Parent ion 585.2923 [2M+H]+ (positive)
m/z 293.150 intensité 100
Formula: C15H20N2O4
Instrument: Bruker timsTOF Pro 2
Collision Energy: 20 eV
Ccs: 244.1
